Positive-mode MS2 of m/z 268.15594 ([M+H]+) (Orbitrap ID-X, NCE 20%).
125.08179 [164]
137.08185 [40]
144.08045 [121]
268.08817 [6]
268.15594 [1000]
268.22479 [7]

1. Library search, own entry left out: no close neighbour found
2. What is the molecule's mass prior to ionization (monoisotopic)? 267.1484
3. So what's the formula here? C15H17N5
4. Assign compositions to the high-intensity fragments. 144.08045 C10H10N+, 137.08185 C6H9N4+, 125.08179 C5H9N4+
5. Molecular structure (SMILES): Cc1cc(N)nc(NCCc2c[nH]c3ccccc23)n1
